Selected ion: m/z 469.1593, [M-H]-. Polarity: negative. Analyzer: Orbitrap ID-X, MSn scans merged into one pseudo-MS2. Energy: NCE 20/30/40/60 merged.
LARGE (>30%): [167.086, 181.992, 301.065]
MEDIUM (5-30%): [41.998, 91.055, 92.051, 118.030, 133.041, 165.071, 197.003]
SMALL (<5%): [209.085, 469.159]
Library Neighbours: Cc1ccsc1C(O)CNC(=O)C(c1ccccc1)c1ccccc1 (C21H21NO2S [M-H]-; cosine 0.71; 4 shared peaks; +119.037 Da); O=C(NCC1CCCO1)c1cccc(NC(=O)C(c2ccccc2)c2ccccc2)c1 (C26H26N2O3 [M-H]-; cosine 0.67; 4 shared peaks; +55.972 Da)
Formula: C28H26N2O3S
Fragments: 301.065 C15H13N2O3S-; 197.003 C7H5N2O3S-; 181.992 C7H4NO3S-; 167.086 C13H11-; 165.071 C13H9-; 118.030 C7H4NO-; 92.051 C6H6N-; 91.055 C7H7-
Diagnostic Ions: 41.998 = cyanate
Smiles: O=C(Nc1ccc(S(=O)(=O)NCCc2ccccc2)cc1)C(c1ccccc1)c1ccccc1
